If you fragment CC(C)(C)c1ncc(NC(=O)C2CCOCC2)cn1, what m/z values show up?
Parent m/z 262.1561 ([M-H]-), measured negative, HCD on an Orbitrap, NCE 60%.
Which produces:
high, 30-100%: 150.1030 [C8H12N3-]. mid, 5-30%: 246.1240 [C13H16N3O2-],135.0795 [C7H9N3-],134.0718 [C7H8N3-],109.0276. low, 0-5%: 137.0150,111.0445 [C6H7O2-].
